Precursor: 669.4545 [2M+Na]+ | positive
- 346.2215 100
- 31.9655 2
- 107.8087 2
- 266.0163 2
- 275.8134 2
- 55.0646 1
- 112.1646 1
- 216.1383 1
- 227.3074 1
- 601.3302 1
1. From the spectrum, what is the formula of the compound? C16H29N5O2
2. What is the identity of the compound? N-[(2S)-1-[ethyl(propyl)amino]propan-2-yl]-1-(oxan-4-yl)-1H-1,2,3-triazole-4-carboxamide
3. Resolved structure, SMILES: CCCN(CC)CC(C)NC(=O)c1cn(C2CCOCC2)nn1
4. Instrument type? Bruker timsTOF Pro 2
5. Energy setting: 20 eV
6. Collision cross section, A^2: 285.1
